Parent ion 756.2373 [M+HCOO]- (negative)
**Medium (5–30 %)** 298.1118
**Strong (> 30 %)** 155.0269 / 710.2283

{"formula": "C39H39Cl2N5O4", "class": "Organoheterocyclic compounds > Indoles and derivatives > Indolecarboxylic acids and derivatives", "smiles": "Cc1cc(OCCCc2c3n(c4c(-c5c(C)nn(C)c5C)c(Cl)ccc24)C(C)CN(c2cn(C)c4ccc(C(=O)O)cc24)C3=O)cc(C)c1Cl", "instrument": "Orbitrap ID-X", "collision_energy": "stepped or merged NCE 15/20/60"}
